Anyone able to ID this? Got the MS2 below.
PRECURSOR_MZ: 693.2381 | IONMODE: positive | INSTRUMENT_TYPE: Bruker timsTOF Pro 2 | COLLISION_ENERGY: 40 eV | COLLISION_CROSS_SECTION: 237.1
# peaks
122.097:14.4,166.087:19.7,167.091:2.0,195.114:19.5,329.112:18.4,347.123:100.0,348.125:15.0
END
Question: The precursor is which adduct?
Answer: [2M+H]+
Question: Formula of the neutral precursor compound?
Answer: C18H19FN2O2S
Question: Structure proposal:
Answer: O=C(NCc1cc2cc(F)ccc2s1)N1CC2CC3CC2C1C3O
Question: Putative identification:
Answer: N-[(5-fluoro-1-benzothiophen-2-yl)methyl]-2-hydroxy-4-azatricyclo[4.2.1.0,3,7]nonane-4-carboxamide
